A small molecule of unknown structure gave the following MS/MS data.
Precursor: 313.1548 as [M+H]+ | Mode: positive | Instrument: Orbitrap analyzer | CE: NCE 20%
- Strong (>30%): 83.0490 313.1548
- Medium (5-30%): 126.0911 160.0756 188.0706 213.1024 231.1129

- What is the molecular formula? C18H20N2O3
- Structural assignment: Cc1cc(C(=O)N2CCOCC23CCOC3)nc2ccccc12
